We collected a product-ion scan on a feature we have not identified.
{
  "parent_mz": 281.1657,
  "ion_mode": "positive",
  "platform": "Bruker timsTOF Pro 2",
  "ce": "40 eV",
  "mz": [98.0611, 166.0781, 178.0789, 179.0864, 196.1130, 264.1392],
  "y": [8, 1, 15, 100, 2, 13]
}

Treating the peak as [M+H]+ leaves a neutral of 281.1657 - 1.0073 = 280.1584 Da.
Entry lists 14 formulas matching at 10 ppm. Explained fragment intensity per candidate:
C18H20N2O +3.1 ppm, 100%
C8H18F2N8O +4.5 ppm, 99%
C10H24N4O3S +5.4 ppm, 100%
C11H17FN8 +8.6 ppm, 100%
C18H20N2O and C11H17FN8 tie on the fragments. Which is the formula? C18H20N2O (+3.1 ppm, RDBE 10).
With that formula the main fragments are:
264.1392 C18H18NO+, loss of ammonia (H3N)
179.0864 C14H11+, loss of C4H10N2O
178.0789 C14H10+, loss of C4H11N2O
98.0611 C5H8NO+, loss of C13H13N
Assign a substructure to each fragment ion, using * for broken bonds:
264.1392 *CCCC(=O)N1Cc2ccccc2-c2ccccc2C1
179.0864 *Cc1ccccc1-c1ccccc1C*
178.0789 *Cc1ccccc1-c1ccccc1C*
Record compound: 4-amino-1-{9-azatricyclo[9.4.0.0,2,7]pentadeca-1(15),2,4,6,11,13-hexaen-9-yl}butan-1-one [C18H20N2O] NCCCC(=O)N1Cc2ccccc2-c2ccccc2C1
